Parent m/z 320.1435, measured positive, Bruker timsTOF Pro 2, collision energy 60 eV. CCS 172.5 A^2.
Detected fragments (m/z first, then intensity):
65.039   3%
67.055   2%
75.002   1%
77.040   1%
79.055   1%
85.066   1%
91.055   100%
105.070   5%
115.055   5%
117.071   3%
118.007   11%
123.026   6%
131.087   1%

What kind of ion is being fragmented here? [M+H]+. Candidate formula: C16H21N3O2S. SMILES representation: O=c1[nH]nc(SCCCc2ccccc2)n1CC1CCCO1.
